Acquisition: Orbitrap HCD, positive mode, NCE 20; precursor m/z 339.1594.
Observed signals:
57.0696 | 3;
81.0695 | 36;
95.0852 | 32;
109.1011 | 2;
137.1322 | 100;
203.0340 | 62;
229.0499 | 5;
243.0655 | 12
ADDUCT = [M+H]+
NEUTRAL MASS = 338.1518
PRECURSOR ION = C21H23O4+
FORMULA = C21H22O4
CLASS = Lipids and lipid-like molecules / Prenol lipids
GROUPS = benzene ring, furan, prenyl
SMILES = c1cc2cc3ccoc3c(OCC=C(C)CCC=C(C)C)c2oc1=O
NAME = 8-geranyloxypsoralen
REPORTED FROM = Glehnia littoralis, Tetradium daniellii, Angelica dahurica, Angelica archangelica
